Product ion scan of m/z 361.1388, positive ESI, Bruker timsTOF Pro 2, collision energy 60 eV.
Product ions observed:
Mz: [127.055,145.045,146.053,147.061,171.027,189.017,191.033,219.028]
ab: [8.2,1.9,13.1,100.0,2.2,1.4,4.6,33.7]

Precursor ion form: [M+H]+
Deduce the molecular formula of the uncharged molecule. C19H21FN2O2S
Groups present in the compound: amide, benzene ring, piperidine, thiophene, aryl fluoride
Propose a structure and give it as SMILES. Cc1cc(C(=O)N2CCC(CC(N)=O)CC2)sc1-c1ccc(F)cc1
